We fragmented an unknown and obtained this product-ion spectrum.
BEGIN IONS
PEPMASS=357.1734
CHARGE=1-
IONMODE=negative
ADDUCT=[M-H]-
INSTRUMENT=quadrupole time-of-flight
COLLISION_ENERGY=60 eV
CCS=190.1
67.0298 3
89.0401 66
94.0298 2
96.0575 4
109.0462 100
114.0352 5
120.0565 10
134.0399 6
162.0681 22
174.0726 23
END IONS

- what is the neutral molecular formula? C19H23FN4O2
- Molecule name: rac-3-fluoro-4-methyl-N-[(2R,3R)-6-oxo-2-[1-(propan-2-yl)-1H-pyrazol-5-yl]piperidin-3-yl]benzamide
- Give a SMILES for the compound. Cc1ccc(C(=O)NC2CCC(=O)NC2c2ccnn2C(C)C)cc1F
